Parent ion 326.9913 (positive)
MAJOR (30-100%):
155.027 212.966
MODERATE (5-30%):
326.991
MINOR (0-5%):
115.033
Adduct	[M+H]+
Neutral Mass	325.9837
Formula	C11H11BrN4OS
Smiles	Cn1ccnc1SCC(=O)Nc1ccc(Br)cn1
Instrument	Orbitrap ID-X
Collision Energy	NCE 15%
